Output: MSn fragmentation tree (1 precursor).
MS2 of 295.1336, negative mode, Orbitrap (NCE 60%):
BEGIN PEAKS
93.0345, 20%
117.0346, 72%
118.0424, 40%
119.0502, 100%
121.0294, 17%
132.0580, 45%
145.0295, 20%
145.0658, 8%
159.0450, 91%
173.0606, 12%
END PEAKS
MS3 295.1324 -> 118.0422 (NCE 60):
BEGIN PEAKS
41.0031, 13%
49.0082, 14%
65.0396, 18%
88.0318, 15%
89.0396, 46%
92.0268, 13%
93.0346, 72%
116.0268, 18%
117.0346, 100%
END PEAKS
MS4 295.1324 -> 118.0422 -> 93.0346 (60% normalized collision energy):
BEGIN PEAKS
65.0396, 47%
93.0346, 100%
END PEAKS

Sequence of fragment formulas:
C19H19O3- -(C11H13O2)-> C8H6O- -(C2H)-> C6H5O-
Q: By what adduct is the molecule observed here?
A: [M-H]-
Q: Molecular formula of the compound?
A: C19H20O3
Q: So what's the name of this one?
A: 1,7-Bis(4-hydroxyphenyl)hept-1-en-3-one
Q: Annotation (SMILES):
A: c1cc(CCCCC(=O)C=Cc2ccc(O)cc2)ccc1O
